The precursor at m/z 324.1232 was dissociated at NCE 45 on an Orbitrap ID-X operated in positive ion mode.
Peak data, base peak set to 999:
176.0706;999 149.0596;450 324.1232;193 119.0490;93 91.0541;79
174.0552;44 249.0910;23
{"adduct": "[M+H]+", "neutral_mass": "323.1158", "precursor_ion": "C19H18NO4+", "fragments": "176.0706 C10H10NO2+, 149.0596 C9H9O2+, 119.0490 C8H7O+", "diagnostic_ions": "91.0541 = benzyl/tropylium", "formula": "C19H17NO4", "class": "Alkaloids and derivatives / Protoberberine alkaloids and derivatives", "name": "(S)-Stylopine", "smiles": "c1cc2c(c3c1CC1c4cc5c(cc4CCN1C3)OCO5)OCO2"}
